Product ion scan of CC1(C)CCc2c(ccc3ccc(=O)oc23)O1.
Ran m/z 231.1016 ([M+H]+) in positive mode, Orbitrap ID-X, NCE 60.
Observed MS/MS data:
intense (over 30%): [175.0391; 147.0439; 91.0539; 119.0489]
faint (up to 5%): [65.0383]
